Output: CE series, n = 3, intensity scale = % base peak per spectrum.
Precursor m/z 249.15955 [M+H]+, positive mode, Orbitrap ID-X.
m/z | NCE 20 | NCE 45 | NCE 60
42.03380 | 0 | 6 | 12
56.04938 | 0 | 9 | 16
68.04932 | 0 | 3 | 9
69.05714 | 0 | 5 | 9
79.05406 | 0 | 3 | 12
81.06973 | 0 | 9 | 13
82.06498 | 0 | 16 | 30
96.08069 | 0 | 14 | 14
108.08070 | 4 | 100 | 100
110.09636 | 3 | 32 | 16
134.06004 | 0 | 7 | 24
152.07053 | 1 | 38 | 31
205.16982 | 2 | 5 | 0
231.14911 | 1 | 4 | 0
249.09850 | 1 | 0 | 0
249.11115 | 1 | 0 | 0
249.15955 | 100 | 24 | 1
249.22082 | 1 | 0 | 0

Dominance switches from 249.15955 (C14H21N2O2+) to 108.08070 (C7H10N+) across the collision energy range.
- Molecular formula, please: C14H20N2O2
- In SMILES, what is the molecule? Cc1cc(C(=O)O)c(C)n1C1CN2CCC1CC2
